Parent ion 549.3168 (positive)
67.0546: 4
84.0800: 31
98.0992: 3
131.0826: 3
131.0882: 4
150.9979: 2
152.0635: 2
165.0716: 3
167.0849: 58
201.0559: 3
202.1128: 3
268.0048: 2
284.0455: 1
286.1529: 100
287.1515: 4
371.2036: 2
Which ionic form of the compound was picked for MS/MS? [2M+Na]+
Calc. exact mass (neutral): 263.1634
Which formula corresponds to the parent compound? C14H21N3O2
Ion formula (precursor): C28H42N6NaO4+
Assign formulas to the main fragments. 286.1529 C14H21N3NaO2+; 84.0800 C5H10N+; 67.0546 C5H7+
Best-matching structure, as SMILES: c1(C)nc(C2(NC(=O)C3CCCC3)CCCC2)no1
Which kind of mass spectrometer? Bruker timsTOF Pro 2
Collision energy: 60 eV
CCS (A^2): 234.1
